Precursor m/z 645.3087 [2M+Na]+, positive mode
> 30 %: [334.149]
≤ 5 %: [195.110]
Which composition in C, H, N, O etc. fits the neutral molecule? C13H21N5O4
Assigned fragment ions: 334.149 C13H21N5NaO4+
Rings/DBs: 6
Instrument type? Bruker timsTOF Pro 2
Energy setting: stepped 20/40/60 eV
CCS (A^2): 240.9
